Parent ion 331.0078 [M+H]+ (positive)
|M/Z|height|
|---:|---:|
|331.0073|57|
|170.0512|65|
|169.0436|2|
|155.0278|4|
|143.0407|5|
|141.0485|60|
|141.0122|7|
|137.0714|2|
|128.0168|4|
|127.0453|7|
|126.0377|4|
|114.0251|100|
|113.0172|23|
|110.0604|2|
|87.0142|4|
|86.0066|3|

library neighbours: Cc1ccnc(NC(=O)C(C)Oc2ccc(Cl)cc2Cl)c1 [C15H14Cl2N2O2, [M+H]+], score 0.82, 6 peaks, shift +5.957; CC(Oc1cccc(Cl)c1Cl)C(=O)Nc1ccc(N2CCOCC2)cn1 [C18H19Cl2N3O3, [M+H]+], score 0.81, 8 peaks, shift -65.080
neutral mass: 329.9997
formula: C13H12Cl2N2O2S
rdbe: 8
name: 2-(2,4-dichlorophenoxy)-N-(4-methyl-1,3-thiazol-5-yl)propanamide
smiles: Cc1ncsc1NC(=O)C(C)Oc1ccc(Cl)cc1Cl
instrument: Bruker timsTOF Pro 2
collision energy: stepped 20/40/60 eV
